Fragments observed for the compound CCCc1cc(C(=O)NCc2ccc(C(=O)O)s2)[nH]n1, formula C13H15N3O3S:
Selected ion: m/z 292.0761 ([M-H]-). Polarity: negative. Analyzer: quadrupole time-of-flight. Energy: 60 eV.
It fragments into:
93.046:14 [C5H5N2-],
109.076:100 [C6H9N2-],
152.081:15 [C7H10N3O-],
242.068:2
CCS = 191.8
